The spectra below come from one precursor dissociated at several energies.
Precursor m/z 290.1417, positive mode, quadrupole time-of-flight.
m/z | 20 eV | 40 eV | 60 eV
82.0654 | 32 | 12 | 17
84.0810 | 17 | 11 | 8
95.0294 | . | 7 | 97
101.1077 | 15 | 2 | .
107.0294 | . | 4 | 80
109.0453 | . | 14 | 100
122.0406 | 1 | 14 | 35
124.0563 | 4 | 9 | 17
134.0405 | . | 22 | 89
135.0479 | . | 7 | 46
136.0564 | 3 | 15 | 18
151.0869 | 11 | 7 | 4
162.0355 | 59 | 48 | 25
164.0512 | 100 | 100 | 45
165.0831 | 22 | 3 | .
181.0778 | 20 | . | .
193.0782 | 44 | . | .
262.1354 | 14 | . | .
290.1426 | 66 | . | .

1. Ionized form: [M+H]+
2. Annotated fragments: 109.0453 C7H6F+; 101.1077 C5H13N2+; 95.0294 C6H4F+; 84.0810 C5H10N+; 82.0654 C5H8N+
3. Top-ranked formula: C14H16FN5O
4. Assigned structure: NCC1CCN(C(=O)c2cn(-c3ccc(F)cc3)nn2)C1
